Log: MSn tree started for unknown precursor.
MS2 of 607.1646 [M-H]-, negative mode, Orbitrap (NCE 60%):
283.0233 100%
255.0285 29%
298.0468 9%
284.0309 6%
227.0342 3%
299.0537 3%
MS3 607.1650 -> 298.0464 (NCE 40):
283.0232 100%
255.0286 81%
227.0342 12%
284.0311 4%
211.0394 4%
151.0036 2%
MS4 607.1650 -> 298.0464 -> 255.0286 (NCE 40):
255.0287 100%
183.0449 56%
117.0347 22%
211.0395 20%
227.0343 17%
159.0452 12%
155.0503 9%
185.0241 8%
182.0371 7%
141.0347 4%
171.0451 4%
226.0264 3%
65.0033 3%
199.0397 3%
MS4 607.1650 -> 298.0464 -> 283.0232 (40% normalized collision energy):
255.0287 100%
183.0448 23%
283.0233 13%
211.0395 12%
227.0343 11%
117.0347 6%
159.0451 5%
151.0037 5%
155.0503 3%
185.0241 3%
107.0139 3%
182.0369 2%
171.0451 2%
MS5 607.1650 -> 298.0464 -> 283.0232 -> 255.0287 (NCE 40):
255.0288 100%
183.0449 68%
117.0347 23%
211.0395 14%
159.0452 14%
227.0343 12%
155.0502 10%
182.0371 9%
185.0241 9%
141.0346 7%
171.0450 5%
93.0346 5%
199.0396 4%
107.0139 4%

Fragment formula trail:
C28H31O15- -(C12H21O9)-> C16H10O6- -(C2H3O)-> C14H7O5-
C28H31O15- -(C12H21O9)-> C16H10O6- -(CH3)-> C15H7O6- -(CO)-> C14H7O5-
Assigned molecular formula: C28H32O15. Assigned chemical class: Flavonoid glycosides. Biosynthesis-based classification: Shikimates and Phenylpropanoids; Flavonoids. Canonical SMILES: COc1ccc(-c2oc3cc(OC4OC(C)C(O)C(O)C4O)cc(O)c3c(=O)c2OC2OC(CO)C(O)C(O)C2O)cc1.
